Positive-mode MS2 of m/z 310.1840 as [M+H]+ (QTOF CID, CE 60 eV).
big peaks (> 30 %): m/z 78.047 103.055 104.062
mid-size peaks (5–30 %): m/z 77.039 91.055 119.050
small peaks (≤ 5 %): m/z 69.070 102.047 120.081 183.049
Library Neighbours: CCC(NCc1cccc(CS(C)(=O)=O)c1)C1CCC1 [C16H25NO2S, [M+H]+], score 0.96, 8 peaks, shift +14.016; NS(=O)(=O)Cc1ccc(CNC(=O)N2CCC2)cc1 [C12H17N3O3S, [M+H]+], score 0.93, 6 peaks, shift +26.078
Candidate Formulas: C17H27NO2S (+1.5 ppm), C14H28FNO3S (-2.2 ppm), C12H22F3N5O (-3.0 ppm), C14H26ClF2N3 (-5.2 ppm); 16 CHNOPSFCl formulas within 10 ppm
Formula: C17H27NO2S
Precursor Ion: C17H28NO2S+
Fragments: 104.062 C8H8+, 103.055 C8H7+, 78.047 C6H6+
Smiles: c1cc(CNC(CCC)C2CCC2)cc(CS(C)(=O)=O)c1
